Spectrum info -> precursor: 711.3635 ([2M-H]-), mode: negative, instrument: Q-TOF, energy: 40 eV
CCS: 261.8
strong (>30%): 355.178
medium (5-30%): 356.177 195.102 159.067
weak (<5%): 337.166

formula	C19H24N4O3
fragments	355.178 C19H23N4O3-, 195.102 C11H15O3-, 159.067 C8H7N4-
groups	carboxylic acid; amide; benzene ring
smiles	C1CCC(C(C)(CC(=O)O)C(=O)Nc2cccc(-n3ccnn3)c2)CC1
